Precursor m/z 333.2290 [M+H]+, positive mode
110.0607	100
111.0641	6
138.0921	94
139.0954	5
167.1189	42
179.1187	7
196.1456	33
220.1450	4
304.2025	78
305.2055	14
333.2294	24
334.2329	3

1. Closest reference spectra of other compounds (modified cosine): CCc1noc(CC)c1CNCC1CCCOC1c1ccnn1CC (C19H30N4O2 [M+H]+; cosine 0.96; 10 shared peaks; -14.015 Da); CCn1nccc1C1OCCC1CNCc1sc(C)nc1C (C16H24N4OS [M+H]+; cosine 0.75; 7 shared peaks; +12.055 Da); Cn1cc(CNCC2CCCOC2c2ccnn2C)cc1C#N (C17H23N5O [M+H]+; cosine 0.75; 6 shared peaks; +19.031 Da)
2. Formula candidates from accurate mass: C18H28N4O2 (+1.5 ppm), C17H33ClN2O2 (-4.0 ppm), C15H32N4O2S (-8.7 ppm); 15 CHNOPSFCl formulas within 10 ppm
3. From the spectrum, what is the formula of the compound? C18H28N4O2
4. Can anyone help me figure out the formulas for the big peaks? 304.2025 C17H26N3O2+, 196.1456 C10H18N3O+, 167.1189 C9H15N2O+, 138.0921 C8H12NO+, 110.0607 C6H8NO+
5. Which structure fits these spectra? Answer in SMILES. CCc1noc(CC)c1CNCC1CCCOC1c1ccnn1C
6. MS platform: Bruker timsTOF Pro 2
7. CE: 20 eV
8. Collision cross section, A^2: 180.1
